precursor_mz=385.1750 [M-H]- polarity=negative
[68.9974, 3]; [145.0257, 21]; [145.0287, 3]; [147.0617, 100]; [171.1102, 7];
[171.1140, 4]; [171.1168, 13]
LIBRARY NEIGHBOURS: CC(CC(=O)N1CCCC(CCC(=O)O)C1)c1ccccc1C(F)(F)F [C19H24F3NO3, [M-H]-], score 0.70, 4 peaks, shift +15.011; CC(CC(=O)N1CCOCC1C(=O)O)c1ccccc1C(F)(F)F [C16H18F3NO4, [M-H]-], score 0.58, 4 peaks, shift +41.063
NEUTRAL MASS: 386.1817
CANDIDATE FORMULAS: C19H25F3N2O3 (+1.4 ppm), C17H22N8O3 (+2.0 ppm), C16H27ClN6O3 (-2.7 ppm), C18H33Cl2FO3 (+8.3 ppm), C11H27FN8O4S (-9.6 ppm); 85 CHNOPSFCl formulas within 10 ppm
FORMULA: C19H25F3N2O3
PRECURSOR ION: C19H24F3N2O3-
FRAGMENTS: 171.1140 C8H15N2O2-; 147.0617 C10H8F-; 145.0257 C7H4F3-; 68.9974 C3HO2-
GROUPS: carboxylic acid; amide; tertiary amine; benzene ring; piperidine; trifluoromethyl
SMILES: CC(CC(=O)N1CCC(N(C)CC(=O)O)CC1)c1ccccc1C(F)(F)F
INSTRUMENT: Bruker timsTOF Pro 2
COLLISION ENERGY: 60 eV
CCS: 184.9
